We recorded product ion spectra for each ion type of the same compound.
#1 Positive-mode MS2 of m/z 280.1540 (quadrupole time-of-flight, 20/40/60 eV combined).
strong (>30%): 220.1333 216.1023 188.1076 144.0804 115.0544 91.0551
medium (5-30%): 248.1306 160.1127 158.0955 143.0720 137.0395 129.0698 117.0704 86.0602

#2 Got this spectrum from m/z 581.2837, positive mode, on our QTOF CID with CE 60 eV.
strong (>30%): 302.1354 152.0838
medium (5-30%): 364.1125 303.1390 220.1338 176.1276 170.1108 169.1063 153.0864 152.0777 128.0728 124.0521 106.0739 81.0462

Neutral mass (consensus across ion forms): 279.1467 from 280.1540 as [M+H]+; 279.1472 from 581.2837 as [2M+Na]+
1. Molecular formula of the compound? C15H21NO4
2. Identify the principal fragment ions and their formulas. from the [2M+Na]+ precursor, 220.1338 C13H18NO2+; 128.0728 C6H10NO2+
3. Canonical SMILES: COC(OC)C(=O)N1CCOC(C)(c2ccccc2)C1
